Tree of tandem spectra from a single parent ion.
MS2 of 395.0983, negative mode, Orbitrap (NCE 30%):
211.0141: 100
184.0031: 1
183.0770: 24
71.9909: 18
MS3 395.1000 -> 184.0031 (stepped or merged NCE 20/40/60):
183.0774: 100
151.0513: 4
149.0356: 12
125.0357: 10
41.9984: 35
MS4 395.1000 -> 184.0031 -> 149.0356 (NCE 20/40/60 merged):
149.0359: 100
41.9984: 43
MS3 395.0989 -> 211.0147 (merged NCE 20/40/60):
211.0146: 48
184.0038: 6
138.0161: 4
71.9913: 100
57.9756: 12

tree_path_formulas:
C17H17F2N4O3S- -(C8H12N2O3)-> C9H5F2N2S-
{"adduct": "[M-H]-", "formula": "C17H18F2N4O3S", "smiles": "COC1CC(C(N)=O)N(CC(=O)Nc2nc(-c3ccc(F)c(F)c3)cs2)C1"}
